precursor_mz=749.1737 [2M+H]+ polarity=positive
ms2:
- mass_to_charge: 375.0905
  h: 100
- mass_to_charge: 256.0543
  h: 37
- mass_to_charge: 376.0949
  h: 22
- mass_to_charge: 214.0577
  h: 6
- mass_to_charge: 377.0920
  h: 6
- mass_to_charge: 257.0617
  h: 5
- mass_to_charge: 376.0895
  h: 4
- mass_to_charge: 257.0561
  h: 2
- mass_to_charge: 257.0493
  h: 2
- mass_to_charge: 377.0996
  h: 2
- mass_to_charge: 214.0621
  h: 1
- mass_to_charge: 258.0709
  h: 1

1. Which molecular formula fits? C20H14N4O2S
2. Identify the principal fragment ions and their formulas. 256.0543 C13H10N3OS+
3. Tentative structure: N#Cc1ccc(OCC(=O)Nc2ccc(-c3cn4ccsc4n3)cc2)cc1
4. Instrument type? Bruker timsTOF Pro 2
5. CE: 60 eV
6. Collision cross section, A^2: 258.1
